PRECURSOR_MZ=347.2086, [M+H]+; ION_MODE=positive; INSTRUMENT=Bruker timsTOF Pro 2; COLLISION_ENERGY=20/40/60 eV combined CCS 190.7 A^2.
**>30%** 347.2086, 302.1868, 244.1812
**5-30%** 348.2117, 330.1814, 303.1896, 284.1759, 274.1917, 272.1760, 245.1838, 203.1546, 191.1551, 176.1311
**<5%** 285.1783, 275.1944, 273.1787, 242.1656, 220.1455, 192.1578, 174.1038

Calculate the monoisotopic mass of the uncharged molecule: 346.2005. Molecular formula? C18H26N4O3. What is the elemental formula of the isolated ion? C18H27N4O3+. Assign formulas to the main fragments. 302.1868 C17H24N3O2+; 272.1760 C16H22N3O+; 244.1812 C15H22N3+. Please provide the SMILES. CC1CCCN(c2cc(C(=O)NC3(C(N)=O)CCOCC3)ccn2)C1.
